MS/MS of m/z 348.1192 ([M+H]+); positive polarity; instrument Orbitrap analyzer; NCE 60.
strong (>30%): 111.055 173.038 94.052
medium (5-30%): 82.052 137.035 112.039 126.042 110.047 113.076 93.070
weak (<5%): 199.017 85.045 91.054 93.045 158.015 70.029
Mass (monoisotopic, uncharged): 347.1115. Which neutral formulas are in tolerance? C14H19F2N3O3S (+1.2 ppm), C12H21F4N3S2 (+1.8 ppm), C10H18N7O5P (+3.5 ppm), C11H17F4N3O5 (+4.3 ppm); 40 CHNOPSFCl formulas within 5 ppm. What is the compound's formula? C14H19F2N3O3S. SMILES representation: CS(=O)(=O)c1ccnc(NC(=O)NCCC2CCC(F)(F)C2)c1.
